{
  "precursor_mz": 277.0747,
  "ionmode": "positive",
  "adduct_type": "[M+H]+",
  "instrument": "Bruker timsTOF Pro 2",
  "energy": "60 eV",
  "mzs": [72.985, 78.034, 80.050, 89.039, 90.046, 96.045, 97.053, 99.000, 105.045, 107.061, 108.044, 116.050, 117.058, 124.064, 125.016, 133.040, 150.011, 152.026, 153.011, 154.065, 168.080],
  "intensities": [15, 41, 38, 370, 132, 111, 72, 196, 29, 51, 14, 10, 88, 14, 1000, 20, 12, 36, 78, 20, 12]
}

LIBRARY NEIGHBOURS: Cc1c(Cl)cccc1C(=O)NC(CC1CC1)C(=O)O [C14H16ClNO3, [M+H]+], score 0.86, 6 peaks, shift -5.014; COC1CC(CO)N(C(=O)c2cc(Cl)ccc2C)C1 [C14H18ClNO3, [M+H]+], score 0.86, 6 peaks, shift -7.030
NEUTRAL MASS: 276.0666
FORMULA: C14H13ClN2O2
DIAGNOSTIC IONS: 125.016 = chlorobenzyl
SMILES: Cc1c(Cl)cccc1C(=O)Nc1c[nH]c(=O)c(C)c1
